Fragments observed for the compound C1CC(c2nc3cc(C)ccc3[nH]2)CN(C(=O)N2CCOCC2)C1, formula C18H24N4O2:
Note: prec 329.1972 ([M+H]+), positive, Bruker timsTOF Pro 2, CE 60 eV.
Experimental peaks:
Major [> 30 %]: m/z 145.0768 [C9H9N2+],146.0844 [C9H10N2+],159.0924 [C10H11N2+],171.0924 [C11H11N2+],185.1082 [C12H13N2+]
Moderate [5–30 %]: m/z 70.0290 [C3H4NO+],133.0764 [C8H9N2+],158.0844 [C10H10N2+],170.0850 [C11H10N2+],172.0997 [C11H12N2+],183.0924 [C12H11N2+],184.0991 [C12H12N2+],197.1076 [C13H13N2+],199.1233 [C13H15N2+],242.1296 [C14H16N3O+]
CCS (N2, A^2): 181.2
